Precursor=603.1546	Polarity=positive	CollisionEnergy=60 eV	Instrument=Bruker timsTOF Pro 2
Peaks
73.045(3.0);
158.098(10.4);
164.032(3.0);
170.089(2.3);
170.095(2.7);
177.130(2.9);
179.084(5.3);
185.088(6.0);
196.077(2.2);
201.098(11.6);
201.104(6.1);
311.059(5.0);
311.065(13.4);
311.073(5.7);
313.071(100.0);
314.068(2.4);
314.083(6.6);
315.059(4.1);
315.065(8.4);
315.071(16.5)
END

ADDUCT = [2M+Na]+
FORMULA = C15H15ClN2O2
SMILES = C#CC(COC)NC(=O)Cc1c[nH]c2cccc(Cl)c12
NAME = 2-(4-chloro-1H-indol-3-yl)-N-(1-methoxybut-3-yn-2-yl)acetamide
